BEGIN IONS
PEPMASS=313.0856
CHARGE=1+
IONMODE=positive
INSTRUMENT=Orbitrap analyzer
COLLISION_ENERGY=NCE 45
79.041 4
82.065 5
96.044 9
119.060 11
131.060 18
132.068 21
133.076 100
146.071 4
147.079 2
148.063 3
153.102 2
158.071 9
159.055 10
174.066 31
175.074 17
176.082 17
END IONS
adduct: [M+H]+
formula: C16H13ClN4O
fragments: 176.082 C9H10N3O+, 174.066 C9H8N3O+, 133.076 C8H9N2+, 132.068 C8H8N2+, 131.060 C8H7N2+
smiles: n12ccccc1nc(C)c2C(=O)NN=Cc1ccccc1Cl
